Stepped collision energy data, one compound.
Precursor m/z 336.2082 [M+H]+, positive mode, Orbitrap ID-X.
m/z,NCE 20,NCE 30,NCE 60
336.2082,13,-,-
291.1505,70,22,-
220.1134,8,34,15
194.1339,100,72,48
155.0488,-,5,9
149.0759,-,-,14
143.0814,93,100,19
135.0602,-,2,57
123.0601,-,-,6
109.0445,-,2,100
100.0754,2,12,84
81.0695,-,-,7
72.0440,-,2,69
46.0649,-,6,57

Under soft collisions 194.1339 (C12H17FN+) leads; under hard collisions 109.0445 (C7H6F+) leads.
{"fragments": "291.1505 C16H20FN2O2+, 220.1134 C13H15FNO+, 194.1339 C12H17FN+, 149.0759 C10H10F+, 143.0814 C6H11N2O2+, 135.0602 C9H8F+, 109.0445 C7H6F+, 100.0754 C5H10NO+", "formula": "C18H26FN3O2", "smiles": "c1ccc(F)cc1CC1CCN(C(=O)NCCC(=O)N(C)C)CC1"}
